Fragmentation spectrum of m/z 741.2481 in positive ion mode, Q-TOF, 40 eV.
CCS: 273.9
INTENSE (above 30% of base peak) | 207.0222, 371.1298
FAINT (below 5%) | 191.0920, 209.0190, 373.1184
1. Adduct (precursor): [2M+H]+
2. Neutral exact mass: 370.1212
3. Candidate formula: C17H18N6O2S
4. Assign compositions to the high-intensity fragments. 207.0222 C9H7N2O2S+
5. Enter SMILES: Cc1c(C(=O)N2CCN(c3cnccn3)CC2)sc2ncn(C)c(=O)c12
